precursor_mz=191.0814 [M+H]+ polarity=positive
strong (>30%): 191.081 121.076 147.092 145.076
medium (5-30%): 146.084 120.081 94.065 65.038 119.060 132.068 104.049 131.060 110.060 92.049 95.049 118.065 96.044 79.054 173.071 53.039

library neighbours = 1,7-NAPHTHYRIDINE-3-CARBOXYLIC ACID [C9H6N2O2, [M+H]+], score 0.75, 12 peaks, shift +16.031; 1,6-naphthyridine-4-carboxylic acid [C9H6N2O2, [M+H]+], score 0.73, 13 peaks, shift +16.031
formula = C10H10N2O2
fragments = 173.071 C10H9N2O+, 147.092 C9H11N2+, 146.084 C9H10N2+, 145.076 C9H9N2+, 132.068 C8H8N2+, 131.060 C8H7N2+, 119.060 C7H7N2+
smiles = Cc1nn2c(C)cccc2c1C(=O)O
name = 2,7-dimethylpyrazolo[1,5-a]pyridine-3-carboxylic acid
instrument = Orbitrap ID-X, MSn scans merged into one pseudo-MS2
collision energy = merged NCE 20/40/45/60
